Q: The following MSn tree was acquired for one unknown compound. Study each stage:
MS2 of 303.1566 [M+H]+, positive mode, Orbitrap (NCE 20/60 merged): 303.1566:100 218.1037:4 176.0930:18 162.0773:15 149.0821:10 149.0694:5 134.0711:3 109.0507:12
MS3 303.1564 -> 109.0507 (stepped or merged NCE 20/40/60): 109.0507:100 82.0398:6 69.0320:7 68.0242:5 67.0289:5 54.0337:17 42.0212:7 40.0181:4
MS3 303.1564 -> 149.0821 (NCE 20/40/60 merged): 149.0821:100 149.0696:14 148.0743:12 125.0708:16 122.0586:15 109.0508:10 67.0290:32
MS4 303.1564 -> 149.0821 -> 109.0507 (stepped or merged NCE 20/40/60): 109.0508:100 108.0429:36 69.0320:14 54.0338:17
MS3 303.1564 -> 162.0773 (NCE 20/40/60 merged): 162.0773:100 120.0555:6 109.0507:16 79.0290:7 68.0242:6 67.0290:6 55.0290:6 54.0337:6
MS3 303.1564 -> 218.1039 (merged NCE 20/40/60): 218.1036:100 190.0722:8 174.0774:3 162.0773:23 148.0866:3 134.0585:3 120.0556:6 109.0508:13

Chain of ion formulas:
C14H19N6O2+ -(C7H11NO2)-> C7H8N5+
C14H19N6O2+ -(C4H7NO)-> C10H12N5O+
Identify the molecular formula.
C14H18N6O2
Structure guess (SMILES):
Cc1cc(N2CCOC(C(=O)NC3CC3)C2)n2ncnc2n1
